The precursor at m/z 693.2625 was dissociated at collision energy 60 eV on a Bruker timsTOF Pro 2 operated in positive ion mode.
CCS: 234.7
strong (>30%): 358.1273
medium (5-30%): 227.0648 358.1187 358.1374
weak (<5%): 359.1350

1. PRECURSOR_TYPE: [2M+Na]+
2. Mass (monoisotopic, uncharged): 335.1369
3. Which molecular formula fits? C17H21NO6
